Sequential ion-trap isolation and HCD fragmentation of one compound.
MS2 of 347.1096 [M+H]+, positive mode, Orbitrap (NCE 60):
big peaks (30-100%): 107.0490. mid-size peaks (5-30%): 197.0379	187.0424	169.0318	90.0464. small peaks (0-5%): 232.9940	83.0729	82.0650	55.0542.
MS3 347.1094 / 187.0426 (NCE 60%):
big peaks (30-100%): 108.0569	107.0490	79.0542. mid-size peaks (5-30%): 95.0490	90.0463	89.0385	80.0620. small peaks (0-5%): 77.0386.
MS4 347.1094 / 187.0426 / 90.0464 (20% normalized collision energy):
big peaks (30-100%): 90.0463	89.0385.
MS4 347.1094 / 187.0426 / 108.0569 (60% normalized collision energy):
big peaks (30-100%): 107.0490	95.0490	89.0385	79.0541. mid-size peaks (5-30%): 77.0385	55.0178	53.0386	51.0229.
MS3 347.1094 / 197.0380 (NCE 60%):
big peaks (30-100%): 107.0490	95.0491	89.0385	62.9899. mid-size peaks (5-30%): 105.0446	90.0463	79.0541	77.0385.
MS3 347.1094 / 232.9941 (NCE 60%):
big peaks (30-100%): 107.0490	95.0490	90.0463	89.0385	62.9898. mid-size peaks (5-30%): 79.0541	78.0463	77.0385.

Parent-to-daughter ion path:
C14H23N2O4S2+, minus C6H14N2 gives C8H9O4S2+
1. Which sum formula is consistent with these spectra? C14H22N2O4S2
2. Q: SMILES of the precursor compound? CNC1CCN(S(=O)(=O)c2cc(S(C)(=O)=O)ccc2C)CC1
